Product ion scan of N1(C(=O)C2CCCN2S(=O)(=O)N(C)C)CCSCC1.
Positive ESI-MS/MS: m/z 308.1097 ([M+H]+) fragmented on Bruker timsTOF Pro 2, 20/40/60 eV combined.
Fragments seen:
73.0111|22; 87.0264|40; 102.0374|106; 108.0118|113; 130.0327|48; 134.0275|33; 165.9996|607; 167.9951|57; 177.0695|72; 235.0572|45; 263.0525|999; 265.0489|102
Collision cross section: 163.2
